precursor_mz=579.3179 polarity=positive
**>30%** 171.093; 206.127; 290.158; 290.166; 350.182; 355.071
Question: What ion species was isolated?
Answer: [2M+H]+
Question: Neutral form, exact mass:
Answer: 289.1539
Question: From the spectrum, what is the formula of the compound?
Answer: C14H19N5O2
Question: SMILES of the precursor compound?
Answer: C(C(=O)NC1CCCC1Oc1cn[nH]c1)c1ccnn1C
Question: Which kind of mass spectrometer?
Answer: Bruker timsTOF Pro 2
Question: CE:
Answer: stepped 20/40 eV
